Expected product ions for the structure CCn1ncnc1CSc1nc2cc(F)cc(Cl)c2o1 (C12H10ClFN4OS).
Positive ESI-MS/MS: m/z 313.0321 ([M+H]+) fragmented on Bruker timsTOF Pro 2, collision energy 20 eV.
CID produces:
mz,intensity
82.040,36
110.072,553
114.012,28
142.044,533
171.997,109
279.045,40
280.053,552
313.033,999
